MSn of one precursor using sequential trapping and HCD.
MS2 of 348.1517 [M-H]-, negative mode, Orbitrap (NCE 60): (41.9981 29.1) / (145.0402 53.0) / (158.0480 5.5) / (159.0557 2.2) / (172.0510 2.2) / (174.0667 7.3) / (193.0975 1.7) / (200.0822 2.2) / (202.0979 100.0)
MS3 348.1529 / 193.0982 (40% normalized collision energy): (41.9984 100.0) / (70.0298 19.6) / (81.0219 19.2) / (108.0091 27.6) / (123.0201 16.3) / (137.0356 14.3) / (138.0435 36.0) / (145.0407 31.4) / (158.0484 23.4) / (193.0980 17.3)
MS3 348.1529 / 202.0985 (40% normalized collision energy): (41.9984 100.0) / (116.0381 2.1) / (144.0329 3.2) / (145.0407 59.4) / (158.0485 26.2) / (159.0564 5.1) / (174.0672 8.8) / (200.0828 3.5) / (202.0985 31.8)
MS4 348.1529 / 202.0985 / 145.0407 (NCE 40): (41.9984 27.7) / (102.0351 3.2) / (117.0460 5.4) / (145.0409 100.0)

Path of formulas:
C18H20F2N3O2-, minus C7H8F2O gives C11H12N3O-, minus C3H7N gives C8H5N2O-
Q: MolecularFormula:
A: C18H21F2N3O2
Q: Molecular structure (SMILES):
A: CCN(Cc1nc2ccccc2c(=O)[nH]1)C(=O)C1CCC(F)(F)CC1
